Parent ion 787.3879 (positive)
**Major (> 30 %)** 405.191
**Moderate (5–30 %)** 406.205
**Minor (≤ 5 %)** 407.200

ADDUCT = [2M+Na]+
FORMULA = C21H26N4O3
INSTRUMENT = Bruker timsTOF Pro 2
COLLISION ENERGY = 20/40/60 eV combined
CCS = 290.8
